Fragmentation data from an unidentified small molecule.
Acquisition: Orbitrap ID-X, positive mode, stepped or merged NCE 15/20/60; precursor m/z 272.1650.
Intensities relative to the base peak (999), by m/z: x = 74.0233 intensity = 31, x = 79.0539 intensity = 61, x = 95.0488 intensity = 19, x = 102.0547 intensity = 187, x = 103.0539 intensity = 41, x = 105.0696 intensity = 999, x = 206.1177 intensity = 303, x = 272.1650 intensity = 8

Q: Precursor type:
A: [M+H]+
Q: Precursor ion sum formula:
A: C17H22NO2+
Q: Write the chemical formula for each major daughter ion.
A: 206.1177 C12H16NO2+, 105.0696 C8H9+, 103.0539 C8H7+, 102.0547 C4H8NO2+, 79.0539 C6H7+
Q: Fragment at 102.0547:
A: C4H8NO2+
Q: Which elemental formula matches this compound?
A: C17H21NO2
Q: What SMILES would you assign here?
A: CCOC(=O)C1C2C=CC(C2)N1C(C)c1ccccc1
